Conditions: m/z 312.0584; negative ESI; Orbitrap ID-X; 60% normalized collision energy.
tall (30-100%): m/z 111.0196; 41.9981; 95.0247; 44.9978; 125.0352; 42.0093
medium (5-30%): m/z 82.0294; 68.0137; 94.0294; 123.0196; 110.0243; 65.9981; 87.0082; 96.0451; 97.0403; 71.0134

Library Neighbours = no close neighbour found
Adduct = [M+HCOO]-
Formula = C9H9N5O5
Precursor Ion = C10H10N5O7-
Fragments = 111.0196 C4H3N2O2-, 95.0247 C4H3N2O-, 41.9981 CNO-
Smiles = [N-]=[N+]=NC1(CO)OC2C(Oc3nc(=O)ccn32)C1O
